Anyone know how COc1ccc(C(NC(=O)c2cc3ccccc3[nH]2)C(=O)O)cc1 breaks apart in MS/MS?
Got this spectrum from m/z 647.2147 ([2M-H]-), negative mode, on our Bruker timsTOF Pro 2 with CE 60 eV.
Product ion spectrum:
High, 30-100%: [279.114 [C17H15N2O2-] 116.050 [C8H6N-]]
Mid, 5-30%: [120.045 [C7H6NO-]]
Ion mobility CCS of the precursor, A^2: 256.3
